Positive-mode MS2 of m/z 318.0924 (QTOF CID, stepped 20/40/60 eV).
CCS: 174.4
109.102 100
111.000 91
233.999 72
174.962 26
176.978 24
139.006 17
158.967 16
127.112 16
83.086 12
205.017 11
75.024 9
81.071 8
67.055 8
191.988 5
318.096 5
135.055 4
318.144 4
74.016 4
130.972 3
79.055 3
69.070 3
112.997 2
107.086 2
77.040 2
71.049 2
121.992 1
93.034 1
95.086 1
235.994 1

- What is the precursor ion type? [M+H-H2O]+
- Top-ranked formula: C14H22ClNO4S
- Which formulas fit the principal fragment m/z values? 233.999 C8H9ClNO3S+, 176.978 C6H6ClO2S+, 174.962 C6H4ClO2S+, 111.000 C6H4Cl+, 109.102 C8H13+
- Which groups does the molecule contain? alcohol; sulfonamide; benzene ring; aryl chloride
- Write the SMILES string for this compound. CC(C)(C)C(O)CC(CO)NS(=O)(=O)c1ccccc1Cl
